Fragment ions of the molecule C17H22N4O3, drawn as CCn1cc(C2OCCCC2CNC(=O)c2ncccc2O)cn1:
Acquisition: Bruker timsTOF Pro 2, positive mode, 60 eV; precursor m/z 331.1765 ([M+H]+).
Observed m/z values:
# strong
81.0457 [C4H5N2+],94.0300 [C5H4NO+],94.0662 [C6H8N+],109.0775 [C6H9N2+],121.0767 [C7H9N2+],122.0248 [C6H4NO2+],149.1080 [C9H13N2+]
# medium
77.0401 [C6H5+],106.0664 [C7H8N+],107.0613 [C6H7N2+],119.0614 [C7H7N2+],135.0921 [C8H11N2+]
